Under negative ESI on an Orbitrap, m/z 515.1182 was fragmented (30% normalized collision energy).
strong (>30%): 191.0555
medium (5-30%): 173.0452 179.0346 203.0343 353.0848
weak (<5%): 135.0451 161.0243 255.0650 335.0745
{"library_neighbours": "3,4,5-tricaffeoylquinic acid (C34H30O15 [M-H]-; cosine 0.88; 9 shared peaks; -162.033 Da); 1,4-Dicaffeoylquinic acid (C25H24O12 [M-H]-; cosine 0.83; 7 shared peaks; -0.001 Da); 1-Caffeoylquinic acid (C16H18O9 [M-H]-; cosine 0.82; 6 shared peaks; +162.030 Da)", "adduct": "[M-H]-", "formula": "C25H24O12", "fragments": "203.0343 C11H7O4-, 191.0555 C7H11O6-, 179.0346 C9H7O4-, 173.0452 C7H9O5-, 161.0243 C9H5O3-", "np_class": "Shikimates and Phenylpropanoids; Phenylpropanoids (C6-C3)", "name": "Cynarin", "smiles": "O=C(C=Cc1ccc(O)c(O)c1)OC1CC(OC(=O)C=Cc2ccc(O)c(O)c2)(C(=O)O)CC(O)C1O", "reported_from": "Echinacea angustifolia, Cynara cardunculus, Echinacea purpurea, Xanthium strumarium, among others"}
